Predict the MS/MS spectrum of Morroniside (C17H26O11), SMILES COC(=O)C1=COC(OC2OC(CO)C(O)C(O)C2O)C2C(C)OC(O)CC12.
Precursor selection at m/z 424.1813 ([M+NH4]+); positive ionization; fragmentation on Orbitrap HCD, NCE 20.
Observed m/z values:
(139.039 9)(C7H7O3+) (167.070 6)(C9H11O3+) (177.055 8)(C10H9O3+) (181.086 10)(C10H13O3+) (183.065 28)(C9H11O4+) (195.065 57)(C10H11O4+) (209.081 19)(C11H13O4+) (227.092 100)(C11H15O5+)
